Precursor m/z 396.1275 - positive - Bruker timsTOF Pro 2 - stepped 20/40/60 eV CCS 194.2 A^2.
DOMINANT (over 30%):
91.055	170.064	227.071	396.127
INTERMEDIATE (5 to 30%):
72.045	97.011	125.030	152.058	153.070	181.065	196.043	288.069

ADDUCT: [M+H]+
FORMULA: C22H21NO4S
SMILES: C1C(c2ccsc2)OCCN1C(=O)c1cc(OCc2ccccc2)ccc1O
